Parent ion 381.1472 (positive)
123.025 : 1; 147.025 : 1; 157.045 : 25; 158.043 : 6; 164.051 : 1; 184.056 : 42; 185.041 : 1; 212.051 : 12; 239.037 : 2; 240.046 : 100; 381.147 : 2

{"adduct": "[M+H]+", "formula": "C19H17FN6O2", "fragments": "240.046 C14H7FNO2+; 212.051 C13H7FNO+; 184.056 C12H7FN+", "groups": "amide; benzene ring; aryl fluoride", "smiles": "CCCC(NC(=O)c1ccc2noc(-c3ccc(F)cc3)c2c1)c1nnn[nH]1", "instrument": "Bruker timsTOF Pro 2", "collision_energy": "stepped 20/40/60 eV", "ccs": "196.2"}
